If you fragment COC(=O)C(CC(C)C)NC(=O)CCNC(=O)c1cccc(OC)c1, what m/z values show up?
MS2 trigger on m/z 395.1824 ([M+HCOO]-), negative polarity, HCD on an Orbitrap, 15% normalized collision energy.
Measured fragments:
{"MZ": [317.1482, 44.9976, 166.0859, 349.1746, 150.0548], "rel": [100, 20, 10, 10, 8], "ion": ["", "CHO2-", "", "", ""]}
